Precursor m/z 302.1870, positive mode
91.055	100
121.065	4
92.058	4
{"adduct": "[M+H]+", "formula": "C17H23N3O2", "smiles": "c1(OC)ccccc1CNCC1CCOC1c1ccnn1C", "name": "[(2-methoxyphenyl)methyl]({[(2R,3S)-2-(1-methyl-1H-pyrazol-5-yl)oxolan-3-yl]methyl})amine", "instrument": "Bruker timsTOF Pro 2", "collision_energy": "60 eV", "ccs": "168.6"}
